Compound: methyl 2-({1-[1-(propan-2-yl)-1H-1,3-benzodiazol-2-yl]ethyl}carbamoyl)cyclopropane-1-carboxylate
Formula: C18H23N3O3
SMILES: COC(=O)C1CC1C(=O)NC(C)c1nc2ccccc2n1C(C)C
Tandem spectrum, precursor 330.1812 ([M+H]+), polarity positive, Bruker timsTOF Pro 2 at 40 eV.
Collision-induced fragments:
(145.0769 1.00) [C9H9N2+] (127.0397 0.16) [C6H7O3+] (187.1238 0.14) [C12H15N2+] (119.0611 0.03) [C7H7N2+] (99.0449 0.03) [C5H7O2+]
